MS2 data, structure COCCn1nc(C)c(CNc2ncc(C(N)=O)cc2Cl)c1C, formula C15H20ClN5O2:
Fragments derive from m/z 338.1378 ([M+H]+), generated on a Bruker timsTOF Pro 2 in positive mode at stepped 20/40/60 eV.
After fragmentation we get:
{"ms2": [[338.138, 58], [184.028, 12], [167.119, 100], [167.001, 2], [155.118, 36], [155.001, 3], [135.092, 18], [123.092, 11], [111.995, 3], [109.077, 36], [97.078, 2], [94.066, 4], [82.065, 3]]}
